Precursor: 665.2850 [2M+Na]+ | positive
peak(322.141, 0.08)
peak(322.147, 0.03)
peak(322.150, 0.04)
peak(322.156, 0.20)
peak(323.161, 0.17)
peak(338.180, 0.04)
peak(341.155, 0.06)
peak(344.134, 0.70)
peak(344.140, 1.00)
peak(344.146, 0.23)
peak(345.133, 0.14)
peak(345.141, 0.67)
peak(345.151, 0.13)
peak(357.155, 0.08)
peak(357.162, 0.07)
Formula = C19H19N3O2
Instrument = Bruker timsTOF Pro 2
Collision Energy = 40 eV
Ccs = 253.3
